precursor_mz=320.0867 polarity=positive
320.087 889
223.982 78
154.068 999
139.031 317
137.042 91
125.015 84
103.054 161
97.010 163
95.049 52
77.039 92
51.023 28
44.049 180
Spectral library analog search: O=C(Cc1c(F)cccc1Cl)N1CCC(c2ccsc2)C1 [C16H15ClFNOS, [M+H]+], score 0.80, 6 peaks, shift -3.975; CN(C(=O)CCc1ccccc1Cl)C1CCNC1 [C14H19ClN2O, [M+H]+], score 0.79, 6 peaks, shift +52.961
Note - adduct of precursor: [M+H]+
Elemental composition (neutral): C17H18ClNOS
Annotate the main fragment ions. 154.068 C8H12NS+; 139.031 C8H8Cl+; 44.049 C2H6N+
Structure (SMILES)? O=C(CCc1cccc(Cl)c1)N1CCC(c2ccsc2)C1
Instrument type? Orbitrap ID-X, MSn scans merged into one pseudo-MS2
Energy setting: NCE 20/30/40/60 merged
